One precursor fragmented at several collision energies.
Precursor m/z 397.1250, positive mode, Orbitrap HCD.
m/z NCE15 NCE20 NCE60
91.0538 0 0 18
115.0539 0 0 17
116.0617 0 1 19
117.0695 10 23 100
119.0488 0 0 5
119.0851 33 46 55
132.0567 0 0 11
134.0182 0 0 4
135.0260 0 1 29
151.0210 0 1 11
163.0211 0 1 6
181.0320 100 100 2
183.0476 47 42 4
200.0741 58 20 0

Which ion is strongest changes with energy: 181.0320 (C9H9O2S+) at the low end, 117.0695 (C9H9+) at the high end.
Precursor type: [M+NH4]+. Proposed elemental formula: C18H21NO4S2. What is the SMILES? Cc1ccc(CCS(=O)(=O)NC2CS(=O)(=O)Cc3ccccc32)cc1.
